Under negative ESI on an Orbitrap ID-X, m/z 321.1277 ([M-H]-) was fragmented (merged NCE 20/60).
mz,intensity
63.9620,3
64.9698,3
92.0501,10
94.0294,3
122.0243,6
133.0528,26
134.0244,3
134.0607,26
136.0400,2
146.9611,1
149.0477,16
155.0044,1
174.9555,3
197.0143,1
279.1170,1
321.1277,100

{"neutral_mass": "322.1351", "candidate_formulas": "C16H22N2O3S (-0.4 ppm), C18H23ClO3 (+4.4 ppm), C17H23O4P (+4.9 ppm); 22 CHNOPSFCl formulas within 5 ppm", "formula": "C16H22N2O3S", "fragments": "134.0607 C8H8NO-, 133.0528 C8H7NO-, 92.0501 C6H6N-, 64.9698 HO2S-, 63.9620 O2S-", "smiles": "CC(=O)Nc1ccc(S(=O)(=O)NCC2CC3CCC2C3)cc1", "name": "N-(4-{[(bicyclo[2.2.1]hept-2-ylmethyl)amino]sulfonyl}phenyl)acetamide"}
